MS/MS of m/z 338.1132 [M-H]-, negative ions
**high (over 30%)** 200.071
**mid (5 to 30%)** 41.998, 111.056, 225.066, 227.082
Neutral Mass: 339.1219
Candidate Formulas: C11H19F6N3S (+0.3 ppm), C18H17N3O4 (-4.2 ppm), C15H27Cl2NOS (+4.2 ppm), C14H27ClNO2PS (+4.8 ppm); 33 CHNOPSFCl formulas within 5 ppm
Formula: C18H17N3O4
Precursor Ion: C18H16N3O4-
Rdbe: 12
Smiles: Cc1noc(NC(=O)c2c(O)c3cccc4c3n(c2=O)CCC4)c1C
Instrument: Orbitrap ID-X
Collision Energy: 60% (normalized)
